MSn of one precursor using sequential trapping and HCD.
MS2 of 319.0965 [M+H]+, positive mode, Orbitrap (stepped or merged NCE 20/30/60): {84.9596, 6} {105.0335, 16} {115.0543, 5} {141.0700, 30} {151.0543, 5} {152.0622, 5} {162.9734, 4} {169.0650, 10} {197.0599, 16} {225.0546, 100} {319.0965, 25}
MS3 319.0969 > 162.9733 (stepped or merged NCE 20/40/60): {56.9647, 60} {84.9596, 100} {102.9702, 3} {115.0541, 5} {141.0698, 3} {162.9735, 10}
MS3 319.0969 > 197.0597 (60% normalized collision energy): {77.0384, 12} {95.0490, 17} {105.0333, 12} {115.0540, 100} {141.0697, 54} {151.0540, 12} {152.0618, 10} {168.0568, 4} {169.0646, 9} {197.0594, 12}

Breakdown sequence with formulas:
C20H15O4+ -(C7H6O2)-> C13H9O2+
Question: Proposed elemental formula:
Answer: C20H14O4
Question: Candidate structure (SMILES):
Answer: O=C1OC(c2ccc(O)cc2)(c2ccc(O)cc2)c2ccccc21
Question: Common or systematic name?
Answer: phenolphthalein
